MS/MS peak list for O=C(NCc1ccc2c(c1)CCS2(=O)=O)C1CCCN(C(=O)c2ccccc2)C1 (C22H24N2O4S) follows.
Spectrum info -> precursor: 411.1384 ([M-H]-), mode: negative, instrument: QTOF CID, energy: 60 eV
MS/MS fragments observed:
80.0507 (7) C5H6N-, 93.0331 (6) C6H5O-, 103.0562 (14) C8H7-, 119.0502 (15) C8H7O-, 120.0444 (31) C7H6NO-, 130.0661 (22) C9H8N-, 133.0845 (3), 146.0615 (64) C9H8NO-, 147.0191 (8), 150.0128 (9) C8H6OS-, 151.0085 (14), 158.0628 (15) C10H8NO-, 167.0168 (100) C8H7O2S-, 168.0129 (5) C7H6NO2S-
Collision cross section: 197.6
